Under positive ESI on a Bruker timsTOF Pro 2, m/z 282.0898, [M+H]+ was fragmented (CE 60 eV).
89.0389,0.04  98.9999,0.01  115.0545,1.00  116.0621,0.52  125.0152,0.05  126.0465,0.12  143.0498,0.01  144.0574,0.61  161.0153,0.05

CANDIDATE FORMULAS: C14H16ClNO3 (+2.3 ppm), C20H11NO (-5.5 ppm), C9H16FN3O4S (-7.2 ppm), C8H14F2N5O2P (-9.9 ppm); 35 CHNOPSFCl formulas within 10 ppm
FORMULA: C14H16ClNO3
FRAGMENTS: 126.0465 C10H6+; 116.0621 C9H8+; 115.0545 C9H7+
GROUPS: carboxylic acid; amide; benzene ring; aryl chloride
SMILES: O=C(O)CCCNC(=O)C1CC1c1ccccc1Cl
